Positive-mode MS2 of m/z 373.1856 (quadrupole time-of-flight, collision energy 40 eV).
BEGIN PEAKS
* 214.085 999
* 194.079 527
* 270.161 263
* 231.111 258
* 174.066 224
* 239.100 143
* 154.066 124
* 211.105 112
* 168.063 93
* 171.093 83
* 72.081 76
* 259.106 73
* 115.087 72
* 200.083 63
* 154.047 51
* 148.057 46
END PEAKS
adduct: [M+H]+
formula: C17H23F3N4O2
rdbe: 7
smiles: CCCC(NC(N)=O)C(=O)NC1CCN(c2ccccc2C(F)(F)F)C1
